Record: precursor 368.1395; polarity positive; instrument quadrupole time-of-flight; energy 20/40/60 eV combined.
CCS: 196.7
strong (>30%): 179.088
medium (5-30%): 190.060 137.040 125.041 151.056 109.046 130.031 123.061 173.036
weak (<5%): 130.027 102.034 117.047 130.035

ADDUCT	[M+H]+
FRAGMENTS	190.060 C9H8N3O2+; 179.088 C11H12FO+; 137.040 C8H6FO+
FORMULA	C20H18FN3O3
SMILES	CC1(C)CC(NC(=O)c2n[nH]c(=O)c3ccccc23)c2cc(F)ccc2O1
